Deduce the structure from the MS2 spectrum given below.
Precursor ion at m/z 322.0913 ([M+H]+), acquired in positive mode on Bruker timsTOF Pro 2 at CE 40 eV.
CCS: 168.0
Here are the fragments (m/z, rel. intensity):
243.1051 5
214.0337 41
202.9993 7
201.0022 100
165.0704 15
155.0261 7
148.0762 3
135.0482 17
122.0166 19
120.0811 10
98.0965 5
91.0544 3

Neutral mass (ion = [M+H]+): 322.0913 - 1.0073 = 321.0840 Da.
Mass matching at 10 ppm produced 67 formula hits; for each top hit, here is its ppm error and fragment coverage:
C9H16FN7OS2 -0.5 ppm, 97%
C16H16FNO3S +1.7 ppm, 97%
C19H15NO2S +5.2 ppm, 97%
The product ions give C16H16FNO3S and C19H15NO2S the same support; formula: C16H16FNO3S (+1.7 ppm, RDBE 9).
Taking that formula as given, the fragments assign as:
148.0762 C9H10NO+, loss of C7H7FO2S
122.0166 C7H3FO+, loss of C9H14NO2S
120.0811 C8H10N+, loss of C8H7FO3S
91.0544 C7H7+, loss of C9H10FNO3S
The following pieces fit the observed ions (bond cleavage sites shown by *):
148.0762 *C(=O)N(C)c1cccc(C)c1
122.0166 *C(=O)c1cc(*)ccc1F
120.0811 *N(C)c1cccc(C)c1
91.0544 *c1cccc(C)c1
This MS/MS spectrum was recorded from Cc1cccc(N(C)C(=O)c2cc(S(C)(=O)=O)ccc2F)c1, which has the formula C16H16FNO3S.
